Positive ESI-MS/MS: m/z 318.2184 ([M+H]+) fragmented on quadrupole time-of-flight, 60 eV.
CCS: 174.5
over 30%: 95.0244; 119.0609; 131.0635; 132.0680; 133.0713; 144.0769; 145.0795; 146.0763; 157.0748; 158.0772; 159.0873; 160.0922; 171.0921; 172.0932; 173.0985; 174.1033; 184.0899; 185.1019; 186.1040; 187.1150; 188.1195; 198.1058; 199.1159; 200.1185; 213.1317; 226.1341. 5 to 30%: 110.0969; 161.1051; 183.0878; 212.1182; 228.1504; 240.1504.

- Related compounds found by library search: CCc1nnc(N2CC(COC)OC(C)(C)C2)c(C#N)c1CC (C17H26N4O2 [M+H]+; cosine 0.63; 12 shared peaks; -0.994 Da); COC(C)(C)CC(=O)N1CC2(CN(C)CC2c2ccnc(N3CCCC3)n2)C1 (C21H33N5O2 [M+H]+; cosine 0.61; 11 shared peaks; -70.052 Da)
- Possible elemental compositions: C18H27N3O2 (+2.5 ppm), C13H27F4N3O (+6.6 ppm), C11H24FN9O (+7.4 ppm), C13H25F2N7 (-8.9 ppm); 12 CHNOPSFCl formulas within 10 ppm
- Predicted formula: C18H27N3O2
- Best-matching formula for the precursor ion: C18H28N3O2+
- Give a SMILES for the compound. COC(C)C(=O)Nc1c(N2CCCC2)cccc1N1CCCC1
